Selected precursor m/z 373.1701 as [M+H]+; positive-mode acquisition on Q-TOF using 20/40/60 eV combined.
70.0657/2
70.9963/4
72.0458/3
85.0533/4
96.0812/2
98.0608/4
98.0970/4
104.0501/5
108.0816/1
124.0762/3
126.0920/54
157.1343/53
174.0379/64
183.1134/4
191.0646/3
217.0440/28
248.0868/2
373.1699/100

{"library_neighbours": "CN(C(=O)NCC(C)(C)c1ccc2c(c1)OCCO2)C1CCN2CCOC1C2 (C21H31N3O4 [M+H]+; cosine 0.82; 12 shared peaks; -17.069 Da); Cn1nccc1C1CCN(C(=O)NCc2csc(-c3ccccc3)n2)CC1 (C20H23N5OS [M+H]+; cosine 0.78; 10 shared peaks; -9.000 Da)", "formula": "C19H24N4O2S", "fragments": "217.0440 C11H9N2OS+; 183.1134 C9H15N2O2+; 174.0379 C10H8NS+; 157.1343 C8H17N2O+; 126.0920 C7H12NO+", "smiles": "CN(C(=O)NCc1csc(-c2ccccc2)n1)C1CCN2CCOC1C2"}
